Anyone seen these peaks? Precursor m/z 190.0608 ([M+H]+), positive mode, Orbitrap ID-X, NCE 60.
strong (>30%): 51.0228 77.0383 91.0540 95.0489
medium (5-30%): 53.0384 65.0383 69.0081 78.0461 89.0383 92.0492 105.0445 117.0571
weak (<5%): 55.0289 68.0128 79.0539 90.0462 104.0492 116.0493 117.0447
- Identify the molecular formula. C9H7N3O2
- Can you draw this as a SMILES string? O=C(O)c1cnnn1-c1ccccc1
